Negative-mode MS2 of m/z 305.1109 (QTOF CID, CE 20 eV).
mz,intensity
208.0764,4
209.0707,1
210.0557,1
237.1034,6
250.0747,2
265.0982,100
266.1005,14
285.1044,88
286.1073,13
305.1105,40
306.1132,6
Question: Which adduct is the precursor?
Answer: [M-H]-
Question: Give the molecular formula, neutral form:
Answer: C16H16F2N2O2
Question: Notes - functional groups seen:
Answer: amide, benzene ring, pyridine
Question: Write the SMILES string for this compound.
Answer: c1cccc(-c2cc(C(=O)N(C)CC(F)F)c(=O)[nH]c2C)c1
